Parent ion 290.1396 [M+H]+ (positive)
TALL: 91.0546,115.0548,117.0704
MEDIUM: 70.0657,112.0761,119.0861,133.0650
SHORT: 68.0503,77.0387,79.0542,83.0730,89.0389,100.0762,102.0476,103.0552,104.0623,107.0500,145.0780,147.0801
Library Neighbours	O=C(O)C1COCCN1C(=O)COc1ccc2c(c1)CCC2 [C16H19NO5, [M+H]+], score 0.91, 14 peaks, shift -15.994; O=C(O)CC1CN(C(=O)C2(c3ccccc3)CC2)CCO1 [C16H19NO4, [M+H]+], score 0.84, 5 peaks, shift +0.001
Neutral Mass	289.1314
Candidate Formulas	C17H15N5 (-1.5 ppm), C16H19NO4 (+3.2 ppm), C14H24FNS2 (-3.8 ppm), C16H20ClN3 (-7.8 ppm), C11H17F2N5O2 (-9.4 ppm); 23 CHNOPSFCl formulas within 10 ppm
Formula	C16H19NO4
Fragments	117.0704 C9H9+; 115.0548 C9H7+; 91.0546 C7H7+
Diagnostic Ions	107.0500 = hydroxybenzyl, 91.0546 = benzyl/tropylium, 77.0387 = phenyl, 70.0657 = pyrrolinium (proline/pyrrolidine immonium)
Smiles	c1c(OCC(=O)N2CCCC2C(=O)O)ccc2c1CCC2
Instrument	Bruker timsTOF Pro 2
Collision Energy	60 eV
Ccs	173.3
